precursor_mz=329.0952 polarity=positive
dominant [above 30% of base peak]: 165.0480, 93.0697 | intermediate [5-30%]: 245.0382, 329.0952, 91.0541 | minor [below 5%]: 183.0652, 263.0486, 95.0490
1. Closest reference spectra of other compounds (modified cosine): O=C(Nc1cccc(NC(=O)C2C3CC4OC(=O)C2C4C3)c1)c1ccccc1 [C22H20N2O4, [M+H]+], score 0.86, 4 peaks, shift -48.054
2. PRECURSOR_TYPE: [M+H]+
3. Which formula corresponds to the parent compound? C17H16N2O3S
4. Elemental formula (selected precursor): C17H17N2O3S+
5. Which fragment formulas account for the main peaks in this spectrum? 245.0382 C12H9N2O2S+; 165.0480 C8H9N2S+; 93.0697 C7H9+; 91.0541 C7H7+
6. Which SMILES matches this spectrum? Cc1ccc2nc(NC(=O)C3C4CC5OC(=O)C3C5C4)sc2c1
7. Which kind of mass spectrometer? Orbitrap ID-X
8. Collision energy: NCE 45
